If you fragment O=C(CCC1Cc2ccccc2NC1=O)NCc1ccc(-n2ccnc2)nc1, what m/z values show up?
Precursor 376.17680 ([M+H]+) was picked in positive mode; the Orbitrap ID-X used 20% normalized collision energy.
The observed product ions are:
158.07111:178 174.09134:64 175.09782:481 202.08618:372 376.17614:999
